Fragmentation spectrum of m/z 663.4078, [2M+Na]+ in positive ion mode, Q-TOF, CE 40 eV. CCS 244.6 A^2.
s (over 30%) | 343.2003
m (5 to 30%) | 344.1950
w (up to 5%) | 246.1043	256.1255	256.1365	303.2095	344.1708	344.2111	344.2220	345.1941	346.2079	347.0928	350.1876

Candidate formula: C18H28N2O3. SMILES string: COc1ccc(CCN2CCCC(O)(CC(=O)N(C)C)C2)cc1.
